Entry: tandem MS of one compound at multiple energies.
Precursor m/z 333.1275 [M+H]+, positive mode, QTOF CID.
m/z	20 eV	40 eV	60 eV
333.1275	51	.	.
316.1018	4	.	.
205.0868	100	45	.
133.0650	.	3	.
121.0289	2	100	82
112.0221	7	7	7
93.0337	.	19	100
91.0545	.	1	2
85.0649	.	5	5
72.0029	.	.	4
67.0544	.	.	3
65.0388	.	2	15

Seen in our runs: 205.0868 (C12H13O3+) tops the low-energy scan, 93.0337 (C6H5O+) tops the high-energy scan.
Which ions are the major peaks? 205.0868 C12H13O3+; 121.0289 C7H5O2+; 93.0337 C6H5O+; 65.0388 C5H5+
What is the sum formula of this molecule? C17H20N2O3S
Resolved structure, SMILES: Cc1csc(CNC(=O)c2cccc(OCC3CCCO3)c2)n1
